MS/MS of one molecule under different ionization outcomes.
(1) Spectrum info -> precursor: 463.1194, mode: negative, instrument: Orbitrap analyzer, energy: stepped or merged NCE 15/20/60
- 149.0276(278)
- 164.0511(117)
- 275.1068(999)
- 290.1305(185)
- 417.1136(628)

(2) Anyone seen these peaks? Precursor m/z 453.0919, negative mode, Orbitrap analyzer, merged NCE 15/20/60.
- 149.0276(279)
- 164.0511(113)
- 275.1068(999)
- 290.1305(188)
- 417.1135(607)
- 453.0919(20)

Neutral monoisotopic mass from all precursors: 418.1212 from 463.1194 as [M+HCOO]-, 418.1225 from 453.0919 as [M+Cl]-.
1. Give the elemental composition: C20H20ClFN4O3
2. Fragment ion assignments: from the [M+HCOO]- precursor, 417.1136 C20H19ClFN4O3-; 290.1305 C15H17FN3O2-
3. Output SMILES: N(C(=O)c1cc2c(OC)ccc(F)c2[nH]1)C1CCN(C(=O)c2cc(Cl)c[nH]2)CC1
